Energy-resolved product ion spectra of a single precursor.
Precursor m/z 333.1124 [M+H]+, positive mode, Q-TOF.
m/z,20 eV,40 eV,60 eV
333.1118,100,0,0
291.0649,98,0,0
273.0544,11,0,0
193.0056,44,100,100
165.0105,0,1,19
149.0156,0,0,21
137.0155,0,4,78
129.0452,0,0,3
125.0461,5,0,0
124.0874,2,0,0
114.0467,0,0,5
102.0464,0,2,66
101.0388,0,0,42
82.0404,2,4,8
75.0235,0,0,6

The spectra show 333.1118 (C16H18ClN4O2+) as the strongest signal at low energy, with 193.0056 (C10H6ClO2+) taking its place at high energy.
What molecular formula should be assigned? C16H17ClN4O2
State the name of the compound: 5-chloro-3-methyl-N-{[4-(propan-2-yl)-4H-1,2,4-triazol-3-yl]methyl}-1-benzofuran-2-carboxamide
Structure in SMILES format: Cc1c(C(=O)NCc2nncn2C(C)C)oc2ccc(Cl)cc12
